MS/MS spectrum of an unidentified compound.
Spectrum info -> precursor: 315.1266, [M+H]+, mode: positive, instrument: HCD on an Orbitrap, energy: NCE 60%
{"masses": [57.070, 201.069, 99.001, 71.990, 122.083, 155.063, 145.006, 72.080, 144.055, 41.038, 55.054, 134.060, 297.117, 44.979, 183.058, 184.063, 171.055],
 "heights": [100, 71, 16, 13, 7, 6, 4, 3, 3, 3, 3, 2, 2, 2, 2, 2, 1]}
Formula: C16H18N4OS
Groups: amide, aniline nitrogen, benzene ring, indole, thiazole
Smiles: [nH]1ccc2c(NC(=O)c3csc(NCC(C)C)n3)cccc12
